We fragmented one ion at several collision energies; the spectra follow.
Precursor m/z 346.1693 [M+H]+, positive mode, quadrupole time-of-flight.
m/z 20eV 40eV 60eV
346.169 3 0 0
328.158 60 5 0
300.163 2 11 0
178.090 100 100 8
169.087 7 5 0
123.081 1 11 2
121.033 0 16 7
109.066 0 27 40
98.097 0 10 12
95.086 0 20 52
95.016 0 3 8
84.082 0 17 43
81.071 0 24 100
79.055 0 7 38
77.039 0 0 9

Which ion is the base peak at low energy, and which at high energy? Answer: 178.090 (C7H16NO2S+) and 81.071 (C6H9+), respectively.
Give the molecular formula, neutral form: C16H27NO5S. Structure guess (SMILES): CC(CS(C)(=O)=O)N(C(=O)CC1(CC(=O)O)CCCC1)C1CC1. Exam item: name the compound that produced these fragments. 2-(1-{[cyclopropyl(1-methanesulfonylpropan-2-yl)carbamoyl]methyl}cyclopentyl)acetic acid.
